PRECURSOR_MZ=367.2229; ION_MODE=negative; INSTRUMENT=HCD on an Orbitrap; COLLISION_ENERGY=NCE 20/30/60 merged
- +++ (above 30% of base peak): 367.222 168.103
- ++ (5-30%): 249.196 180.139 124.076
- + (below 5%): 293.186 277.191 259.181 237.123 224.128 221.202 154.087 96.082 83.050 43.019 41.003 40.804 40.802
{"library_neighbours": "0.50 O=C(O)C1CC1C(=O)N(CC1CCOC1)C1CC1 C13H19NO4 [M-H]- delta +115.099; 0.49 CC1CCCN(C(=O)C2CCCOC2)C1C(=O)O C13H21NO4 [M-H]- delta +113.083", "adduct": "[M-H]-", "neutral_mass": "368.2311", "formula": "C19H32N2O5", "precursor_ion": "C19H31N2O5-", "smiles": "CCCC(NC(C)C(=O)N1C(C(=O)O)CC2CCCCC21)C(=O)OCC", "name": "Perindopril"}
